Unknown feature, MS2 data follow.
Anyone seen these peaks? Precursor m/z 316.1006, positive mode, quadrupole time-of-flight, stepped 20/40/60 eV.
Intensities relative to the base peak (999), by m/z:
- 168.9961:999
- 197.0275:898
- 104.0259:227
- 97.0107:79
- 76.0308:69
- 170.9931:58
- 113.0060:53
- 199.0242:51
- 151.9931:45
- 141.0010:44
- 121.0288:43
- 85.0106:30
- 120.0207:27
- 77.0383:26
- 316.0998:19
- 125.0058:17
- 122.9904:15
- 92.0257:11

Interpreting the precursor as [M+H]+ gives M = 316.1006 - 1.0073, i.e. 315.0933 Da.
Mass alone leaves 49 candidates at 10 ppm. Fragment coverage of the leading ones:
C9H19ClFN5O2S +0.4 ppm, 92%
C17H17NO3S +1.3 ppm, 95%
C14H18FNO4S -2.3 ppm, 95%
Candidate C17H17NO3S preferred (+1.3 ppm, RDBE 10); candidates such as C14H18FNO4S achieve the same coverage only with more heteroatom kinds.
The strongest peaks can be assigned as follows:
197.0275 C9H9O3S+, loss of C8H9N
168.9961 C7H5O3S+, loss of C10H13N
151.9931 C7H4O2S+, loss of C10H14NO
141.0010 C6H5O2S+, loss of C11H13NO
113.0060 C5H5OS+, loss of C12H13NO2
104.0259 C7H4O+, loss of C10H14NO2S
97.0107 C5H5S+, loss of C12H13NO3
76.0308 C6H4+, loss of C11H14NO3S
The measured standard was 1-[2-(ethanesulfonyl)benzoyl]-2,3-dihydro-1H-indole (C17H17NO3S), SMILES CCS(=O)(=O)c1ccccc1C(=O)N1CCc2ccccc21.
